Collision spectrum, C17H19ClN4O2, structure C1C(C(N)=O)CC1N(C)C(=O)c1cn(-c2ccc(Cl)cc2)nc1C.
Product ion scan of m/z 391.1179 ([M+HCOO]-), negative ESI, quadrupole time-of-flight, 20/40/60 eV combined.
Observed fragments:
"150.0127","94"; "165.1142","23"; "191.0373","100"; "192.0645","11"; "250.0594","24"; "345.1128","58"
"391.1200","69"
